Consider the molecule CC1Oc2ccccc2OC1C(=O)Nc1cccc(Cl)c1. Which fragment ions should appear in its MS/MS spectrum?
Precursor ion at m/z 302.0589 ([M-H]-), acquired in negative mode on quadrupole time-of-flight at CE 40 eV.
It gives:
m/z | intensità | assegnazione
:--- | :--- | :---
93.0351 | 100 | C6H5O-
109.0297 | 77 | C6H5O2-
108.0218 | 75 | 
121.0296 | 60 | C7H5O2-
126.0119 | 49 | C6H5ClN-
149.0611 | 10 | C9H9O2-
67.0187 | 3 | C4H3O-
